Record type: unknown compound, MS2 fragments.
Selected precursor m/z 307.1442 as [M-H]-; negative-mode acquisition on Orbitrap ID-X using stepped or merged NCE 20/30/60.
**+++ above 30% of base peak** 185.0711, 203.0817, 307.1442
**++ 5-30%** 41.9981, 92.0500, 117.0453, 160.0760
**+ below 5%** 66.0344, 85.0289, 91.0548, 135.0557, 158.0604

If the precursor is [M-H]-, then M = 307.1442 + 1.0073 = 308.1515 Da.
14 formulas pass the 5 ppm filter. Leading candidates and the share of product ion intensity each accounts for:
C9H18F2N8O2 -2.0 ppm, 96%
C19H20N2O2 -3.2 ppm, 100%
C10H22FN6O2P -3.6 ppm, 91%
We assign C19H20N2O2, which fits the MS/MS peaks best (-3.2 ppm; RDBE = 11).
Annotated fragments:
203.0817 C11H11N2O2-, loss of C8H8
185.0711 C11H9N2O-, loss of C8H10O
160.0760 C10H10NO-, loss of C9H9NO
117.0453 C7H5N2-, loss of C12H14O2
92.0500 C6H6N-, loss of C13H13NO2
66.0344 C4H4N-, loss of C15H15NO2
41.9981 CNO-, loss of C18H19NO; cyanate
Assign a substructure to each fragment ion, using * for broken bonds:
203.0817 *NC(=O)c1ccccc1NC(=O)C1CC1
160.0760 *c1ccccc1NC(=O)C1CC1
92.0500 *Nc1ccccc1*
Result: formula C19H20N2O2, SMILES O=C(NCCc1ccccc1)c1ccccc1NC(=O)C1CC1
